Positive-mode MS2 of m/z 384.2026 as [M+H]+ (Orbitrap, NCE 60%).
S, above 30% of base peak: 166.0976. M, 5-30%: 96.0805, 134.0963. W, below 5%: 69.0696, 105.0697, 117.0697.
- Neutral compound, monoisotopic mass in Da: 383.1957
- What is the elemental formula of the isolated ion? C20H26N5O3+
- Assign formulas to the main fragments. 166.0976 C8H12N3O+, 134.0963 C9H12N+
- Suggest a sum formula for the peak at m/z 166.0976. C8H12N3O+
- m/z 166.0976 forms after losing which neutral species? C12H14N2O2
- Formula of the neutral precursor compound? C20H25N5O3
- Note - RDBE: 11
- Substructure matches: amide, benzene ring
- SMILES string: O=C(Cn1nc2n(c1=O)CCCCC2)NCC(=O)N1CCc2ccccc2C1
